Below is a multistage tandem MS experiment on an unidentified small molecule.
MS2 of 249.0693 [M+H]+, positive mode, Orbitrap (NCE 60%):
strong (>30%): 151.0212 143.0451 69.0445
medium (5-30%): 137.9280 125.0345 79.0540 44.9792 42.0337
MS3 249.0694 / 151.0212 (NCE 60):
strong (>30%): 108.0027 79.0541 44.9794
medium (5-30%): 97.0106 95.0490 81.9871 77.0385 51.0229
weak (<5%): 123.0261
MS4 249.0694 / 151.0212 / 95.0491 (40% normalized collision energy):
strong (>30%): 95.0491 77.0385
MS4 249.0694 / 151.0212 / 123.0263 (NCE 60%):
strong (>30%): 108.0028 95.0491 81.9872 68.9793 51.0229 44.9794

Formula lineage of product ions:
C12H13N2O2S+, minus C4H6N2O gives C8H7OS+, minus C2S gives C6H7O+
C12H13N2O2S+, minus C4H6N2O gives C8H7OS+, minus CO gives C7H7S+
Q: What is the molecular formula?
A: C12H12N2O2S
Q: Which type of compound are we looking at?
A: Organooxygen compounds / Carbonyl compounds
Q: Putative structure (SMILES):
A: CSc1ccc(C(=O)c2[nH]c(=O)[nH]c2C)cc1
Q: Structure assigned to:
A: Enoximone
